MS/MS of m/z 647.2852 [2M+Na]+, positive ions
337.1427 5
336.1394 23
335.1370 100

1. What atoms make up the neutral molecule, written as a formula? C18H20N2O3
2. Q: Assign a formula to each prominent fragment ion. 335.1370 C18H20N2NaO3+
3. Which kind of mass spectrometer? Bruker timsTOF Pro 2
4. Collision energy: 40 eV
5. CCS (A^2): 254.2
